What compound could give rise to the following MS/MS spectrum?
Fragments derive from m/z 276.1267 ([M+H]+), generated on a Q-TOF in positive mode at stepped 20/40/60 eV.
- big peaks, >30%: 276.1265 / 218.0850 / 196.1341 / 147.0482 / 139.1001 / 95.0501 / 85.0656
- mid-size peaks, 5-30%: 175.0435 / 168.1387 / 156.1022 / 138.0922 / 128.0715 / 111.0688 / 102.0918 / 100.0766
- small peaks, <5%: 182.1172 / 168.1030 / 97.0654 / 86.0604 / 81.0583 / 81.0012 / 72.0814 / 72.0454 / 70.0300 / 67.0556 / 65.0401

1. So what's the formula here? C12H21NO4S
2. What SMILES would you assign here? O1CCN(C(=O)C2(S(C)(=O)=O)CCCC2)C(C)C1
